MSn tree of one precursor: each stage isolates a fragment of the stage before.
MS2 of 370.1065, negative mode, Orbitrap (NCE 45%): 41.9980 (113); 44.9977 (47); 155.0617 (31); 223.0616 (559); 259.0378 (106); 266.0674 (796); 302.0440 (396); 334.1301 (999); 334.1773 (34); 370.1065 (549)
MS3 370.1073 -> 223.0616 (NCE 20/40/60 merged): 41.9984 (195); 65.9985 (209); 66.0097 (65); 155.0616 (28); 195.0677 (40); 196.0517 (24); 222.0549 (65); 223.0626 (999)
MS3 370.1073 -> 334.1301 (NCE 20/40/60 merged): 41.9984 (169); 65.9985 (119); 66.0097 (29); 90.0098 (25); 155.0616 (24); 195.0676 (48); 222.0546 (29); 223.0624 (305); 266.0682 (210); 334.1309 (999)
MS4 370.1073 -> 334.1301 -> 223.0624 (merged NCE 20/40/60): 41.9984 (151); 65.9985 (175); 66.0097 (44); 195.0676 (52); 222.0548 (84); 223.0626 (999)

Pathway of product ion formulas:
C18H17ClN5O2- -(ClH)-> C18H16N5O2-
{"adduct": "[M-H]-", "formula": "C18H18ClN5O2", "smiles": "C1CCCC1n1c(=O)[nH]c2nc(NCc3ccccc3Cl)ncc2c1=O"}
